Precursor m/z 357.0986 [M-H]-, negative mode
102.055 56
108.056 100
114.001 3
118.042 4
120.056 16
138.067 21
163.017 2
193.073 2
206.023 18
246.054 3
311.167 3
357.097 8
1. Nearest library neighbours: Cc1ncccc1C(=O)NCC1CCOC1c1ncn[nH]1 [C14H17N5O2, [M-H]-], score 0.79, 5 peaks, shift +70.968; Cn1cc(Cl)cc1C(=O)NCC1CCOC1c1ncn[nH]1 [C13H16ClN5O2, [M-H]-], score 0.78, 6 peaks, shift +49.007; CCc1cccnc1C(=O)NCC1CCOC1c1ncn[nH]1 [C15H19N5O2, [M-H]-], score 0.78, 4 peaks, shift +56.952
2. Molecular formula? C15H14F4N4O2
3. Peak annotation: 138.067 C6H8N3O-, 120.056 C6H6N3-, 108.056 C5H6N3-
4. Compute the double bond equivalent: 9
5. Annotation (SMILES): O=C(NCC1CCOC1c1ncn[nH]1)c1ccc(F)c(C(F)(F)F)c1
6. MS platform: Bruker timsTOF Pro 2
7. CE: 40 eV
8. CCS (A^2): 184.0
